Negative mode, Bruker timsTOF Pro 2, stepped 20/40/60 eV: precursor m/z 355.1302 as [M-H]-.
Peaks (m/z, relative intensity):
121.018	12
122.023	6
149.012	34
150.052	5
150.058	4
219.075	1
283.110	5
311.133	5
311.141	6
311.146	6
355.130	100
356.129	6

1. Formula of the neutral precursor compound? C19H20N2O5
2. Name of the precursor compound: 3-[({[(2,3-dihydro-1,4-benzodioxin-6-yl)carbamoyl]methyl}(methyl)amino)methyl]benzoic acid
3. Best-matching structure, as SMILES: CN(CC(=O)Nc1ccc2c(c1)OCCO2)Cc1cccc(C(=O)O)c1
